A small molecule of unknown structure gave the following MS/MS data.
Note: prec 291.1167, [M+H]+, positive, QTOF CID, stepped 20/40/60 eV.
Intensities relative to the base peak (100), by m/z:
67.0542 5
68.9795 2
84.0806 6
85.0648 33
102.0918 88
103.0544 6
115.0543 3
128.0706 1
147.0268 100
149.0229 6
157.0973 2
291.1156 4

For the [M+H]+ case the neutral comes to 291.1167 - 1.0073 = 290.1094 Da.
10 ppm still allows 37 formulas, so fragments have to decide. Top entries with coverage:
C9H17F3N2O5 +1.6 ppm, 90%
C15H18N2O2S +1.8 ppm, 98%
C7H14F4N6O2 -6.9 ppm, 60%
C8H15FN8OS +7.1 ppm, 97%
C8H18F3N4O2P -8.7 ppm, 97%
Final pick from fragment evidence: C15H18N2O2S, at +1.8 ppm, RDBE 8.
Fragment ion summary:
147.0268 C9H7S+, loss of C6H12N2O2
102.0918 C5H12NO+, loss of C10H7NOS
85.0648 C5H9O+, loss of C10H10N2OS
84.0806 C5H10N+, loss of C10H9NO2S
67.0542 C5H7+, loss of C10H12N2O2S
Observed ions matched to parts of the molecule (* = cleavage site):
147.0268 *Cc1csc2ccccc12
102.0918 *NCC1CCCO1
85.0648 *CC1CCCO1
Structure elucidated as O=C(NCc1csc2ccccc12)NCC1CCCO1; its formula is C15H18N2O2S.
